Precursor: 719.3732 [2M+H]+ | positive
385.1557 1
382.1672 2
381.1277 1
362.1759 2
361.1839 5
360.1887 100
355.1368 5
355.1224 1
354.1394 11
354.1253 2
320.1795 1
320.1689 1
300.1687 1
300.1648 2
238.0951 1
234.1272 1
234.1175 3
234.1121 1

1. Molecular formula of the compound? C17H24F3N3O2
2. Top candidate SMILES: c12nc(C(F)(F)F)cn1CC(CN(C)C(=O)CC1CCCCO1)CC2
3. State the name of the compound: N-methyl-2-(oxan-2-yl)-N-{[2-(trifluoromethyl)-5H,6H,7H,8H-imidazo[1,2-a]pyridin-6-yl]methyl}acetamide
4. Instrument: Bruker timsTOF Pro 2
5. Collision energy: stepped 20/40/60 eV
6. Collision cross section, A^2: 251.4
